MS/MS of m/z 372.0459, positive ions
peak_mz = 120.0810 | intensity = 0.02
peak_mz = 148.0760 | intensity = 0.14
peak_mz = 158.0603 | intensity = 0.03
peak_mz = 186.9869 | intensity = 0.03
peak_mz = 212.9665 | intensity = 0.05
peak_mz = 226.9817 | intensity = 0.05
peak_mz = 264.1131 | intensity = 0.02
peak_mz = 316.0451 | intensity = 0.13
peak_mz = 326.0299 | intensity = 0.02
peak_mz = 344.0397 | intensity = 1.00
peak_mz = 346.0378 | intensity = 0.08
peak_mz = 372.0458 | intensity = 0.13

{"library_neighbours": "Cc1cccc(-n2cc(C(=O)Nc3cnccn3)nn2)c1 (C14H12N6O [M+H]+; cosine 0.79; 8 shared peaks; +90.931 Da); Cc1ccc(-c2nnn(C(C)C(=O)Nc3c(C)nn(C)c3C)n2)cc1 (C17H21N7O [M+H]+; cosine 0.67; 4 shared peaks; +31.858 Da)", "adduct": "[M+H]+", "formula": "C16H14BrN5O", "precursor_ion": "C16H15BrN5O+", "groups": "amide, benzene ring, pyridine, aryl bromide", "smiles": "Cc1cccc(-n2cc(C(=O)Nc3ccc(Br)c(C)n3)nn2)c1", "instrument": "Bruker timsTOF Pro 2", "collision_energy": "20 eV", "ccs": "183.2"}
